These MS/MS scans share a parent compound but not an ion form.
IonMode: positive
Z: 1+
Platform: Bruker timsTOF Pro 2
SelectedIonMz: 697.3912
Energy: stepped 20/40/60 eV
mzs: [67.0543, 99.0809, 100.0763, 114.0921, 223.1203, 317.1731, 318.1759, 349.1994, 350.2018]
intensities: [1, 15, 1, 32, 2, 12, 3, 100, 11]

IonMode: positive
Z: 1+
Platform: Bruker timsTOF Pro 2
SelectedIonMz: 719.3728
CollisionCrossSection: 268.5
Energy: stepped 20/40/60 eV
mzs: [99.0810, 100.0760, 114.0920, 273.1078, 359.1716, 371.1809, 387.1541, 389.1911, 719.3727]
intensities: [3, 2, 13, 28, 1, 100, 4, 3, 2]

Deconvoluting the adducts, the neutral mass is 348.1920 from 697.3912 as [2M+H]+, 348.1918 from 719.3728 as [2M+Na]+.
Question: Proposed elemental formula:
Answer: C16H24N6O3
Question: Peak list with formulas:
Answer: from the [2M+H]+ precursor, 349.1994 C16H25N6O3+, 317.1731 C15H21N6O2+, 114.0921 C6H12NO+, 99.0809 C6H11O+
Question: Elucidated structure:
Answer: COC1(c2noc(-c3cn(CCN4CCOCC4)nn3)n2)CCCC1
Question: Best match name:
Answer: 4-(2-{4-[3-(1-methoxycyclopentyl)-1,2,4-oxadiazol-5-yl]-1H-1,2,3-triazol-1-yl}ethyl)morpholine
